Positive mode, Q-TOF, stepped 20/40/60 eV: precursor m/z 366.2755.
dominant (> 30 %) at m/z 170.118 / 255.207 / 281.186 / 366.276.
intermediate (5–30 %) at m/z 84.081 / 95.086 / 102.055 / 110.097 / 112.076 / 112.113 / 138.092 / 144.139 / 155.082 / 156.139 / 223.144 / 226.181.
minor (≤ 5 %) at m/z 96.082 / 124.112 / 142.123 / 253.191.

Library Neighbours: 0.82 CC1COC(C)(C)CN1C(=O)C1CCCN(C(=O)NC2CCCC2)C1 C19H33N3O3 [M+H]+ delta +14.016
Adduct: [M+H]+
Formula: C20H35N3O3
Precursor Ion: C20H36N3O3+
Fragments: 281.186 C15H25N2O3+; 255.207 C14H27N2O2+; 170.118 C9H16NO2+
Rdbe: 5
Smiles: COCC1CCCN(C(=O)C2CCCN(C(=O)NC3CCCC3)C2)CC1
